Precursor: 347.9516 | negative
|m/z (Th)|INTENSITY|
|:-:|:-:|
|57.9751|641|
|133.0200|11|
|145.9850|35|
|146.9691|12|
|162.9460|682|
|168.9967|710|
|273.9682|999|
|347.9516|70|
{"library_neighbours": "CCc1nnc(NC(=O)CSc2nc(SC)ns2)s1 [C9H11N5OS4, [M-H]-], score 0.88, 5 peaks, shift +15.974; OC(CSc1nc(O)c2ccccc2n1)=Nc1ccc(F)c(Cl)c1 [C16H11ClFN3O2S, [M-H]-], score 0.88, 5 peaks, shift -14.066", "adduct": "[M-H]-", "formula": "C11H9ClFN3OS3", "fragments": "273.9682 C9H6ClFN3S2-, 145.9850 C3H4N3S2-, 57.9751 CNS-", "smiles": "CSc1nsc(SCC(=O)Nc2ccc(F)c(Cl)c2)n1", "instrument": "Orbitrap ID-X", "collision_energy": "merged NCE 20/30/60"}
